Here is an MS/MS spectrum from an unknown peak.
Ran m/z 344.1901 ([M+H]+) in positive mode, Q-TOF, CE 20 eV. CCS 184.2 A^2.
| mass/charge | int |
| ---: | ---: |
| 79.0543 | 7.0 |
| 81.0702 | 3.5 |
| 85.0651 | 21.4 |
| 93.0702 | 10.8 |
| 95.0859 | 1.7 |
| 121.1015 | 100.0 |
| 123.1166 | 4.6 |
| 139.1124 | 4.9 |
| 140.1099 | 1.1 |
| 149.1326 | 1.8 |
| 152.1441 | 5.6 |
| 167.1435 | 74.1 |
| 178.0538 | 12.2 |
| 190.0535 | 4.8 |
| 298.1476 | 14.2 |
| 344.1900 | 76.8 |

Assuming [M+H]+, subtracting the adduct gives 344.1901 - 1.0073 = 343.1828 Da for the neutral.
Elemental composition C17H29NO4S (+3.2 ppm, RDBE 4), picked from 35 formulas within 10 ppm.
How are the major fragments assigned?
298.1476 C15H24NO3S+, loss of ethanol (C2H6O)
178.0538 C6H12NO3S+, loss of C11H18O
167.1435 C11H19O+, loss of C6H11NO3S
121.1015 C9H13+, loss of C8H17NO4S
85.0651 C5H9O+, loss of C12H21NO3S
Candidate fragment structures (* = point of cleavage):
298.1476 *C1CC(N(C)C(=O)C2CCS(=O)(=O)C2)C12CCCCC2
178.0538 *N(C)C(=O)C1CCS(=O)(=O)C1
167.1435 *C1CC(OCC)C12CCCCC2
121.1015 *C1CC(*)C12CCCCC2
Pretty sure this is C1CCC2(CC1)C(OCC)CC2N(C)C(=O)C1CCS(=O)(=O)C1 - formula checks out as C17H29NO4S.
